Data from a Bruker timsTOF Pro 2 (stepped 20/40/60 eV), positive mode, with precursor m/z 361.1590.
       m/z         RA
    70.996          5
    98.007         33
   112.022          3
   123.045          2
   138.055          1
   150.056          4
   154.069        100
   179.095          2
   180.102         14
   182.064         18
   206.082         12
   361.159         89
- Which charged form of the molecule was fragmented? [M+H]+
- Neutral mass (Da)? 360.1508
- Provide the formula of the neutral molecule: C19H24N2O3S
- Assigned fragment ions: 206.082 C11H12NO3+; 182.064 C9H12NOS+; 180.102 C10H14NO2+; 154.069 C8H12NS+; 98.007 C4H4NS+
- Proposed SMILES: COc1ccc2c(c1)N(C(=O)Cc1csc(C(C)(C)C)n1)CC(C)O2
